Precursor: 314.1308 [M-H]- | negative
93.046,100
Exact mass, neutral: 315.1383. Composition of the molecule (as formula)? C17H18FN3O2. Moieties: urea; benzene ring; pyridine; aryl fluoride. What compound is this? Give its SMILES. C1(CNC(=O)Nc2ccncc2)CCOC1c1ccc(F)cc1. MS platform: Bruker timsTOF Pro 2. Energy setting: 40 eV. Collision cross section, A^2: 177.0.
